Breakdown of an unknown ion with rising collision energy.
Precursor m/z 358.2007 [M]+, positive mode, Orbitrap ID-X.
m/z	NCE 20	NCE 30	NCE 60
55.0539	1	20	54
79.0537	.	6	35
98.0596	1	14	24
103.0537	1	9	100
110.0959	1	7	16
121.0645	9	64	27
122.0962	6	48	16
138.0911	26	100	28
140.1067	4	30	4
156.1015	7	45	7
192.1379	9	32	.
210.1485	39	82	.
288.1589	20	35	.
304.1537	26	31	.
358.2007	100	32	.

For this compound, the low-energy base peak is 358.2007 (C21H28NO4+) and the high-energy base peak is 103.0537 (C8H7+).
Q: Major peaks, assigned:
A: 304.1537 C17H22NO4+; 288.1589 C17H22NO3+; 210.1485 C12H20NO2+; 192.1379 C12H18NO+; 156.1015 C8H14NO2+; 140.1067 C8H14NO+; 138.0911 C8H12NO+; 122.0962 C8H12N+
Q: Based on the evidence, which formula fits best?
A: C21H28NO4+
Q: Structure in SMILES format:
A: C12CC(OC(=O)C(CO)c3ccccc3)CC(C3OC31)[N+]2(C)CC1CC1
Q: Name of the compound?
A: cimetropium
